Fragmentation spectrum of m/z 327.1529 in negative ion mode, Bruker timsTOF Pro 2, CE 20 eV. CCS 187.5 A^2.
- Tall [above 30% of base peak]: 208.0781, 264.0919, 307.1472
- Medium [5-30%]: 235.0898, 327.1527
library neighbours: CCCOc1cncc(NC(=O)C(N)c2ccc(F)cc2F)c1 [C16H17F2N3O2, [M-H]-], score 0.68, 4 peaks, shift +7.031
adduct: [M-H]-
formula: C16H22F2N2O3
fragments: 307.1472 C16H20FN2O3-; 264.0919 C13H13FN2O3-; 208.0781 C11H11FNO2-
name: 3,5-difluoro-N-(2-methylpropyl)-4-[2-(propan-2-yloxy)acetamido]benzamide
smiles: CC(C)CNC(=O)c1cc(F)c(NC(=O)COC(C)C)c(F)c1
